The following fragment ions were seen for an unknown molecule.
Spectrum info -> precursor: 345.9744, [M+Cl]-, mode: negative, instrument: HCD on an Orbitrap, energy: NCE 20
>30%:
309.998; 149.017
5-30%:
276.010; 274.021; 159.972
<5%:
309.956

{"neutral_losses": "ClH (hydrogen chloride) to 309.998", "formula": "C13H11Cl2N3S", "smiles": "S=C(NCc1ccncc1)Nc1ccc(Cl)cc1Cl"}
